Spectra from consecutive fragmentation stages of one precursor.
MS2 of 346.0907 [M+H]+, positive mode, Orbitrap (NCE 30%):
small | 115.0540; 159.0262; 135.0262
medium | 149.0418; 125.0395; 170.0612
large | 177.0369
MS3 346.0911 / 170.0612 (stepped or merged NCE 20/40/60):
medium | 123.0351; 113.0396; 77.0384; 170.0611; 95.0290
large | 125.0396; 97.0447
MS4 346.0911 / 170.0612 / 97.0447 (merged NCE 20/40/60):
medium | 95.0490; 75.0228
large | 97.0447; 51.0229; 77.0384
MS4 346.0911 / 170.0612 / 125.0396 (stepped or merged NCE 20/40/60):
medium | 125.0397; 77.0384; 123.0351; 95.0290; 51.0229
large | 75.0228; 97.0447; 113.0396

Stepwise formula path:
C18H17FNO3S+, minus C10H8OS gives C8H9FNO2+, minus C2H3NO2 gives C6H6F+
C18H17FNO3S+, minus C10H8OS gives C8H9FNO2+, minus CH3NO gives C7H6FO+
Composition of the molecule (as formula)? C18H16FNO3S. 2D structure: O=C(COc1ccccc1F)NCCc1ccc(-c2ccoc2)s1.
